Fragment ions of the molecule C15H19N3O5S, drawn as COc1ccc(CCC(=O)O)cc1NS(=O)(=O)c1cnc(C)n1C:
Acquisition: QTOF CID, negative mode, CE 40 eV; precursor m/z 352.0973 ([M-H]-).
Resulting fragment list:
strong (>30%): 228.114
medium (5-30%): 352.097 [C15H18N3O5S-] 292.076 [C13H14N3O3S-] 278.061 [C12H12N3O3S-] 201.091 160.019 159.023 [C5H7N2O2S-] 95.061 [C5H7N2-]
